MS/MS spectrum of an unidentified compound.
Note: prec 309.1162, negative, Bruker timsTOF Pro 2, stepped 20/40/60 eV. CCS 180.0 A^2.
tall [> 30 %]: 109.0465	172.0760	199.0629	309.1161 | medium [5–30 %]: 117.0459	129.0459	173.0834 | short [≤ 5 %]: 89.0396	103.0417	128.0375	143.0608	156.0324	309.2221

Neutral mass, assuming [M-H]-: 309.1162 + 1.0073 = 310.1235 Da.
Searched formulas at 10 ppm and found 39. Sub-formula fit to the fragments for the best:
C17H15FN4O +1.6 ppm, 100%
C14H16F2N4O2 -2.1 ppm, 100%
C15H20FN2O2P -3.8 ppm, 100%
C16H20ClFN2O -4.3 ppm, 100%
C10H12F2N10 +6.5 ppm, 100%
Fragments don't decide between C17H15FN4O and C10H12F2N10 here. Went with C17H15FN4O (+1.6 ppm, RDBE 12).
Proposed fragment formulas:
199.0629 C10H7N4O-, loss of C7H7F
173.0834 C9H9N4-, loss of C8H5FO
129.0459 C8H5N2-, loss of C9H9FN2O
128.0375 C8H4N2-, loss of C9H10FN2O
109.0465 C7H6F-, loss of C10H8N4O
Pieces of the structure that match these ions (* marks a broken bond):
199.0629 *C(=O)Nc1ccc(-c2nc(C)n[nH]2)cc1
173.0834 *Nc1ccc(-c2nc(C)n[nH]2)cc1
109.0465 *Cc1cccc(F)c1
Our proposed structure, Cc1n[nH]c(-c2ccc(NC(=O)Cc3cccc(F)c3)cc2)n1, matches the formula C17H15FN4O.
